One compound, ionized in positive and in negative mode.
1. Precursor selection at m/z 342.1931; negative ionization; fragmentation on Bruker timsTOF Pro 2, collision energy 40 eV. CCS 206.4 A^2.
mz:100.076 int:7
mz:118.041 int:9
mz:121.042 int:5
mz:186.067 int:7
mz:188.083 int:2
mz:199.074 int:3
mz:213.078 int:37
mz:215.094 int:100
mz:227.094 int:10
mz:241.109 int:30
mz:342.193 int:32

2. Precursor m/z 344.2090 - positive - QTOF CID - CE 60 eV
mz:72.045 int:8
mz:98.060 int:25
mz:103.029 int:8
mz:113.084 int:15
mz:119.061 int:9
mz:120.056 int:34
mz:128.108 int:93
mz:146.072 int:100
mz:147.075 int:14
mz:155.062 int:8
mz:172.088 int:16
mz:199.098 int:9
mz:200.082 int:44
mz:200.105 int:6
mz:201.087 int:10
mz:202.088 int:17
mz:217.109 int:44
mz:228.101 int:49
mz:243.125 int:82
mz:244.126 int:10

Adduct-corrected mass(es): 343.2004 from 342.1931 as [M-H]-, 343.2017 from 344.2090 as [M+H]+.
1. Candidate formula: C18H25N5O2
2. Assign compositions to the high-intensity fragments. from the [M-H]- precursor, 241.109 C13H13N4O-; 227.094 C12H11N4O-; 215.094 C11H11N4O-; 213.078 C11H9N4O-; 186.067 C10H8N3O-
3. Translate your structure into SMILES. CCc1cc(=O)[nH]c(-c2ccc(NCCNC(=O)C(C)(C)C)nc2)n1
